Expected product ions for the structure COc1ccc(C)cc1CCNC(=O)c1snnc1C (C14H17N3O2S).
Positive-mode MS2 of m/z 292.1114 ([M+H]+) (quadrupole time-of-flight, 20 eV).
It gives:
> 149.096[1.00]
> 292.112[0.49]
> 101.017[0.42]
> 192.102[0.26]
> 119.086[0.03]
> 134.072[0.02]
> 164.107[0.02]
